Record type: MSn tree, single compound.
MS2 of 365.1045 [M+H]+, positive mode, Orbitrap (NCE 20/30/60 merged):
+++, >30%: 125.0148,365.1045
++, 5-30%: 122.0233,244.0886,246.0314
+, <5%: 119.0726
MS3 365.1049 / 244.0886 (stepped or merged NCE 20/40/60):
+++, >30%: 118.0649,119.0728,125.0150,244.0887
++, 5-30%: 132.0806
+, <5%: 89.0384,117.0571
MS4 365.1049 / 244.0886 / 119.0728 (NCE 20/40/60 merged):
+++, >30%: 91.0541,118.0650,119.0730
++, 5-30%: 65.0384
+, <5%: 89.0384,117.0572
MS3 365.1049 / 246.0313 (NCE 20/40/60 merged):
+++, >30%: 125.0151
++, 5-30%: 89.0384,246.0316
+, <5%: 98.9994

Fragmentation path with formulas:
C21H18ClN2O2+, minus C8H9N gives C13H9ClNO2+
Which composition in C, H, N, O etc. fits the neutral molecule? C21H17ClN2O2. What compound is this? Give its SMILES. O=C(c1ccc(=O)n(Cc2ccccc2Cl)c1)N1CCc2ccccc21.
